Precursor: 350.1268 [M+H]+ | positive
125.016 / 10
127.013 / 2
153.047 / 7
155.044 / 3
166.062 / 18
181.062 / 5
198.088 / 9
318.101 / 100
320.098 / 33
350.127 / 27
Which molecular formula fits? C17H20ClN3O3. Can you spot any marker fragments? 125.016 = chlorobenzyl. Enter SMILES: COCCn1nc(C(=O)NC(C)Cc2cccc(Cl)c2)ccc1=O. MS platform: Bruker timsTOF Pro 2. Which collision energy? 20 eV. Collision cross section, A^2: 176.9.
